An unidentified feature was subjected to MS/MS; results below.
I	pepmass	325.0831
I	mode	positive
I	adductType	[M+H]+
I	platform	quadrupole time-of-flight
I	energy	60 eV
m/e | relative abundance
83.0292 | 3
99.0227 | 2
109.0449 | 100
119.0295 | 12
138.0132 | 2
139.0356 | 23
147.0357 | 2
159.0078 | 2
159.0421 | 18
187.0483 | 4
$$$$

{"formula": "C12H15F3N2O3S", "smiles": "CNC(=O)CCNS(=O)(=O)c1ccc(CC(F)(F)F)cc1", "name": "N-methyl-3-[4-(2,2,2-trifluoroethyl)benzenesulfonamido]propanamide"}
